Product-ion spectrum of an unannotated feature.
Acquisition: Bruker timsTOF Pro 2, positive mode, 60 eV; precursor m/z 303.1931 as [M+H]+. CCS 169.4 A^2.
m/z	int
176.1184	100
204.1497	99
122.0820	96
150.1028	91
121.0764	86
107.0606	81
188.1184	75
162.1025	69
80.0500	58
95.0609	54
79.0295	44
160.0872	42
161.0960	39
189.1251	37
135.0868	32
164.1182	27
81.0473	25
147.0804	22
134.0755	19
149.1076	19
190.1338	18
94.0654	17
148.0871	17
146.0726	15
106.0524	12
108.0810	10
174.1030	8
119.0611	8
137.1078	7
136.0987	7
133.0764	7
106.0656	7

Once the [M+H]+ adduct is accounted for, M = 303.1931 - 1.0073 = 302.1858 Da.
10 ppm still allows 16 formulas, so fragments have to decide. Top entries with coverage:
C15H22N6O +1.0 ppm, 86%
C12H23FN6O2 -2.7 ppm, 52%
C13H27N4O2P -4.4 ppm, 55%
C19H26O3 -7.8 ppm, 32%
C15H27FN2OS +10.0 ppm, 52%
Best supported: C15H22N6O, mass error +1.0 ppm, RDBE 8.
Fragment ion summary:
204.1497 C12H18N3+, loss of C3H5N3O
188.1184 C11H14N3+, loss of C4H9N3O
176.1184 C10H14N3+, loss of C5H9N3O
162.1025 C9H12N3+, loss of C6H11N3O
150.1028 C8H12N3+, loss of C7H11N3O
121.0764 C7H9N2+, loss of C8H14N4O
107.0606 C6H7N2+, loss of C9H16N4O
Fragment-to-structure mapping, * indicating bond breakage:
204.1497 *C1CCCN(c2ccnc(C(C)C)n2)C1
121.0764 *c1ccnc(C(C)C)n1
Identified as (1-{1-[2-(propan-2-yl)pyrimidin-4-yl]piperidin-3-yl}-1H-1,2,3-triazol-4-yl)methanol (C15H22N6O); SMILES: CC(C)c1nccc(N2CCCC(n3cc(CO)nn3)C2)n1
Heads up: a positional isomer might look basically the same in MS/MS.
